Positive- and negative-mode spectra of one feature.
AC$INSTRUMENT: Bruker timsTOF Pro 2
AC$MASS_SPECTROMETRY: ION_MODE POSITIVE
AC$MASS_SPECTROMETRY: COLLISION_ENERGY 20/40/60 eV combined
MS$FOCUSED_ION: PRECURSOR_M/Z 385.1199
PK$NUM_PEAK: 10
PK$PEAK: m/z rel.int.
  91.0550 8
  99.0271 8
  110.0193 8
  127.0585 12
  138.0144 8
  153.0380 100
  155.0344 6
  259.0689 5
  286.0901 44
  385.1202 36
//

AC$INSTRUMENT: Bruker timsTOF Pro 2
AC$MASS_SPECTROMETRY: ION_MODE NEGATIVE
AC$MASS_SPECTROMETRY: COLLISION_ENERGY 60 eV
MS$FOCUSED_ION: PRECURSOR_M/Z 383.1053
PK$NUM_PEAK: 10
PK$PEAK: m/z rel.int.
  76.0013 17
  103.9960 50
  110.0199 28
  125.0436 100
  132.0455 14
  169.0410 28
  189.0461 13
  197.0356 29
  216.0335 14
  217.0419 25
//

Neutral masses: 384.1126 from 385.1199 as [M+H]+; 384.1126 from 383.1053 as [M-H]-.
formula	C18H19F3N2O2S
fragments	from the [M-H]- precursor, 217.0419 C11H6FN2O2-, 169.0410 C10H5N2O-, 125.0436 C7H9S-, 110.0199 C6H6S-, 76.0013 C2F2N-
smiles	CCc1sc(C(=O)Nc2cc(C(=O)NCC(F)(F)F)ccc2C)cc1C
name	5-ethyl-4-methyl-N-{2-methyl-5-[(2,2,2-trifluoroethyl)carbamoyl]phenyl}thiophene-2-carboxamide
